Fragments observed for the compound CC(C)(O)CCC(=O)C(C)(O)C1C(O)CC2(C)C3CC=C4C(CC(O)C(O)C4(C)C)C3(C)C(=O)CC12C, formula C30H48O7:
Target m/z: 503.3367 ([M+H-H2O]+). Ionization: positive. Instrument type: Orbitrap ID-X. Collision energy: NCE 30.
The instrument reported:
Dominant (above 30% of base peak): [113.0961, 335.2219]
Intermediate (5-30%): [95.0855, 123.0804, 141.0911, 149.0962, 151.1118, 163.1119, 167.1068, 177.1277, 185.1173, 243.1748, 317.2113, 449.3045, 467.3152, 485.3257]
